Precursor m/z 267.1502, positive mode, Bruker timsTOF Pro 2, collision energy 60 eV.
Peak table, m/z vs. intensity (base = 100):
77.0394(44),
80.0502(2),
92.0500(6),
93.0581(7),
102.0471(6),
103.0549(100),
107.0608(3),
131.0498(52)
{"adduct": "[M+H]+", "neutral_mass": "266.1419", "diagnostic_ions": "77.0394 = phenyl", "formula": "C17H18N2O", "rdbe": "10", "groups": "amide, benzene ring, pyridine", "smiles": "O=C(NCc1cccnc1)c1ccc(C2CCC2)cc1"}
